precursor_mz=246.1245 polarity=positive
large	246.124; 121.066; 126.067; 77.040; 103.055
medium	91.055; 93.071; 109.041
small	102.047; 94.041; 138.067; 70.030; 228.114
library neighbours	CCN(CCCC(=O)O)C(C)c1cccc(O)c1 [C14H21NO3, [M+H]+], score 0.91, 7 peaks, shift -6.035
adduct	[M+H]+
formula	C13H15N3O2
precursor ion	C13H16N3O2+
diagnostic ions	91.055 = benzyl/tropylium, 77.040 = phenyl
groups	phenol; methoxy; benzene ring; pyrimidine
smiles	COc1ccnc(NCCc2ccccc2O)n1
name	2-{2-[(4-methoxypyrimidin-2-yl)amino]ethyl}phenol
instrument	Bruker timsTOF Pro 2
collision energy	stepped 20/40/60 eV
ccs	152.1
